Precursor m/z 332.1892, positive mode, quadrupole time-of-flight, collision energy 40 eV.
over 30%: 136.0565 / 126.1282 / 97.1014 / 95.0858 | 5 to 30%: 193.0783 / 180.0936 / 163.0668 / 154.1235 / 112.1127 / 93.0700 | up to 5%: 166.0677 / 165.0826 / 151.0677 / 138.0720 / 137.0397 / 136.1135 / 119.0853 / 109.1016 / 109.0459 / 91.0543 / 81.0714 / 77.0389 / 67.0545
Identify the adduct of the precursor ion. [M+H]+. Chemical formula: C17H22FN5O. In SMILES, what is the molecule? Cc1cc(-c2nnn(CC(=O)NC3CCC(C)CC3)n2)ccc1F.
